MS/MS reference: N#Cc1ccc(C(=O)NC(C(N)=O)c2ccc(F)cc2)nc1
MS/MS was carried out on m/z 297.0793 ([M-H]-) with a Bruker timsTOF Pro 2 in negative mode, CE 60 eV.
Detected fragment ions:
High [>30%]: 103.0309,116.0262 | Mid [5-30%]: 95.0288 [C6H4F-],177.0446 | Low [<5%]: 65.0148,95.0335,117.0209,197.0549,209.0521 [C13H6FN2-],210.0529
CCS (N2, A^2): 169.4
